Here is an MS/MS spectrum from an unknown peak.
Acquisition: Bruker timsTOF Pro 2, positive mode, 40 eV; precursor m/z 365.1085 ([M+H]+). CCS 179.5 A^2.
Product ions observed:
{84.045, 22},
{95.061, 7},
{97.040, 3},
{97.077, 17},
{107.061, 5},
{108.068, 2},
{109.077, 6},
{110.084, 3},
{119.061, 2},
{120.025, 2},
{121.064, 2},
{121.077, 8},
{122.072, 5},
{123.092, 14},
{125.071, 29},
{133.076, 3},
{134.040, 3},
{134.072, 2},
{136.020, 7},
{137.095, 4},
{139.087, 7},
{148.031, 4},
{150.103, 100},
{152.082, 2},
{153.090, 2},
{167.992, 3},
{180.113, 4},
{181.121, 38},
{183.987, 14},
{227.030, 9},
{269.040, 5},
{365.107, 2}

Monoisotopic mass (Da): 364.1005
Peak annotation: 150.103 C8H12N3+; 125.071 C6H9N2O+; 84.045 C4H6NO+
Which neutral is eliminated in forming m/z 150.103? C8H6FNO3S
What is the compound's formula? C16H17FN4O3S
Structure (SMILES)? CCn1cc(C2CN(S(=O)(=O)c3ccc(F)cc3C#N)CCO2)cn1
